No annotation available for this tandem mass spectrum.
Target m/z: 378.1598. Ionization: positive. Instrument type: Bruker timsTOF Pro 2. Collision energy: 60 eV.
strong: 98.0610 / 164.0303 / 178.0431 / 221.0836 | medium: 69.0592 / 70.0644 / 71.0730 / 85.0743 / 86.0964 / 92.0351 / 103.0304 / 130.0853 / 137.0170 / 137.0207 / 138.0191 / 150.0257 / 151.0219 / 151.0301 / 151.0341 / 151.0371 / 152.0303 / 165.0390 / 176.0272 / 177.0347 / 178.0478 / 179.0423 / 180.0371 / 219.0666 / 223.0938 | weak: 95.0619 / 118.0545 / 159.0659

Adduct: [M+H]+
Fragments: 178.0431 C8H8N3S+, 164.0303 C7H6N3S+, 98.0610 C5H8NO+
Formula: C17H23N5O3S
Groups: amide; methoxy; aniline nitrogen; carbamate; pyridine; piperazine; thiazole
Smiles: COC(=O)NC(C(=O)N1CCN(c2nc3cccnc3s2)CC1)C(C)C
